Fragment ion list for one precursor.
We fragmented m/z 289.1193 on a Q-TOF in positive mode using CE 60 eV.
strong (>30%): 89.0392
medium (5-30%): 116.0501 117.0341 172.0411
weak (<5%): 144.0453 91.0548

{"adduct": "[M+H]+", "neutral_mass": "288.1110", "precursor_ion": "C15H17N2O4+", "formula": "C15H16N2O4", "groups": "ester, amide, methoxy, benzene ring", "smiles": "COC(=O)CC(C)NC(=O)c1ccc(-c2cnco2)cc1"}
